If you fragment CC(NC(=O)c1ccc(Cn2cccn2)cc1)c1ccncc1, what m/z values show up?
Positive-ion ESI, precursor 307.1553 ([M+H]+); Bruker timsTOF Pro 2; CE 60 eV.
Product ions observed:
77.039:23(C6H5+) 79.055:5(C6H7+) 80.050:15(C5H6N+) 89.039:19(C7H5+) 90.047:32(C7H6+)
91.055:100(C7H7+) 104.049:8(C7H6N+) 105.034:14(C7H5O+) 106.066:54(C7H8N+) 118.042:10
121.077:16(C7H9N2+) 130.066:6(C9H8N+) 156.068:6(C10H8N2+) 157.076:12(C10H9N2+) 180.082:5
CCS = 186.7
